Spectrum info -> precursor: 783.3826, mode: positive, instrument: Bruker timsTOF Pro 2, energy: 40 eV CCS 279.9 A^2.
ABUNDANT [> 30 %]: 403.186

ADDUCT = [2M+Na]+
NEUTRAL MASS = 380.1961
FORMULA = C20H24N6O2
FRAGMENTS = 403.186 C20H24N6NaO2+
